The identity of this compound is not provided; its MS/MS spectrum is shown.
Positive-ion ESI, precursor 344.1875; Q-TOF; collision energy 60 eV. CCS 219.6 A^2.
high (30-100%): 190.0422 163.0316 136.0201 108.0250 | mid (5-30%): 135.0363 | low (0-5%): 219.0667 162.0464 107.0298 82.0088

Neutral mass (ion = [M+H]+): 344.1875 - 1.0073 = 343.1802 Da.
10 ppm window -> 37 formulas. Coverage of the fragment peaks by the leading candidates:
C18H22FN5O -1.8 ppm, 100%
C13H25N7O2S +3.4 ppm, 74%
C17H29NO4S -4.4 ppm, 74%
C15H23F2N5O2 -5.1 ppm, 99%
C16H27FN3O2P -6.6 ppm, 75%
Fragments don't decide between C18H22FN5O and C15H23F2N5O2 here. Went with C18H22FN5O (-1.8 ppm, RDBE 10).
Breaking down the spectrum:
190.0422 C9H5FN3O+, loss of C9H18N2
136.0201 C7H3FNO+, loss of C11H20N4
108.0250 C6H3FN+, loss of C12H20N4O
Which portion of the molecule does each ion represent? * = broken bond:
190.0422 *C(=O)c1ccc(-n2cncn2)c(F)c1
It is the C18H22FN5O compound drawn as O=C(c1ccc(-n2cncn2)c(F)c1)N1CCC2(CCNCC2)CC1.
